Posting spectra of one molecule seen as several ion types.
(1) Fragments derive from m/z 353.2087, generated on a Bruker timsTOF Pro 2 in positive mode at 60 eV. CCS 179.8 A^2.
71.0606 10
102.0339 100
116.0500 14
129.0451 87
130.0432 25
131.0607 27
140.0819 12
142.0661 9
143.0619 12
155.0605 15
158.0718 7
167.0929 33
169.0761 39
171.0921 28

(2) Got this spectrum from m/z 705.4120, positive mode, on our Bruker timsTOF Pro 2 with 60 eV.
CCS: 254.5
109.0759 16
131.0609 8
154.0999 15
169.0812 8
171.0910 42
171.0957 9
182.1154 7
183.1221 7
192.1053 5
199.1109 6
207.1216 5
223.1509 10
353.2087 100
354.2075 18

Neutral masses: 352.2014 from 353.2087 as [M+H]+; 352.2024 from 705.4120 as [2M+H]+.
FORMULA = C19H24N6O
FRAGMENTS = from the [M+H]+ precursor, 171.0921 C11H11N2+, 169.0761 C11H9N2+, 167.0929 C7H11N4O+, 129.0451 C8H5N2+, 102.0339 C7H4N+
NAME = 4-[3-({[2-(dimethylamino)-6-oxo-1,6-dihydropyrimidin-4-yl]methyl}(methyl)amino)pyrrolidin-1-yl]benzonitrile
SMILES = CN(C)c1nc(CN(C)C2CCN(c3ccc(C#N)cc3)C2)cc(=O)[nH]1
